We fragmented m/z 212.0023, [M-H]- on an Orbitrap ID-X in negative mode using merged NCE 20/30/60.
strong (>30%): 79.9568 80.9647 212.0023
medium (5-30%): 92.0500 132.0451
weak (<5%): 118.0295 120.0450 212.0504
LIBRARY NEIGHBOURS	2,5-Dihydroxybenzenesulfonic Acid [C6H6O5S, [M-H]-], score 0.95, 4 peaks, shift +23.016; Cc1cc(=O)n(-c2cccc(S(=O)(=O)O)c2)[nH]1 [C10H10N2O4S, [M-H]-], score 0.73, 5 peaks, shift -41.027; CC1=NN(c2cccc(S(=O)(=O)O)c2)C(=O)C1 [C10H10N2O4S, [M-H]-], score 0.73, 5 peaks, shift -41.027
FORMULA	C8H7NO4S
RDBE	6
NP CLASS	Alkaloids / Tryptophan alkaloids / Simple indole alkaloids
SMILES	O=S(=O)(O)Oc1c[nH]c2ccccc12
NAME	Indoxyl sulfate
REPORTED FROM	Persicaria tinctoria, Isatis tinctoria and others
